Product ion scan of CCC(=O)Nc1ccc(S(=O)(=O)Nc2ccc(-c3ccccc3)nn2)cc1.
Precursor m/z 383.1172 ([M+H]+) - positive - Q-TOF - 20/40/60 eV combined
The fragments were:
383.1179  999 C19H19N4O3S+
148.0762  297 C9H10NO+
172.0872  297 C10H10N3+
108.0450  235
212.0381  107 C9H10NO3S+
156.0117  106 C6H6NO2S+
92.0501  101 C6H6N+
143.0726  101
171.0795  85
115.0548  70
144.0693  58
102.0470  48
93.0341  40
116.0623  35
94.0657  34 C6H8N+
234.0337  29
261.1144  27
155.0611  26 C10H7N2+
77.0391  24 C6H5+
80.0504  23
